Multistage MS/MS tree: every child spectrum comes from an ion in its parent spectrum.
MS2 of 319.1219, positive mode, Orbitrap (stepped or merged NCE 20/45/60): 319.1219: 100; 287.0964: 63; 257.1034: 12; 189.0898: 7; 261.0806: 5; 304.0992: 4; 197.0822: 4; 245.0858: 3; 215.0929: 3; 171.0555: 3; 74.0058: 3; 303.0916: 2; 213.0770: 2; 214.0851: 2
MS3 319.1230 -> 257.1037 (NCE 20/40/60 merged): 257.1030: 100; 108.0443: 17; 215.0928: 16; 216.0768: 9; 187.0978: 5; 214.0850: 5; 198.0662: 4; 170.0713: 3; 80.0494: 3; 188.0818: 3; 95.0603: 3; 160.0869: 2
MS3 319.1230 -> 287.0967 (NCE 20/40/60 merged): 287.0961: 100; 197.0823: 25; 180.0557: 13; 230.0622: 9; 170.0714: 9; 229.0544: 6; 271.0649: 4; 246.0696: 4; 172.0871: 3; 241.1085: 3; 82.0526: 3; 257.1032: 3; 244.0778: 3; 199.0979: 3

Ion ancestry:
C15H19N4O2S+ -(C2H6S)-> C13H13N4O2+
C15H19N4O2S+ -(CH4O)-> C14H15N4OS+
Question: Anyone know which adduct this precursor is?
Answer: [M+H]+
Question: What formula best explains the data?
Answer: C15H18N4O2S
Question: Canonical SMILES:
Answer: COc1ccc(NC(C)=O)cc1Nc1nc(SC)ncc1C
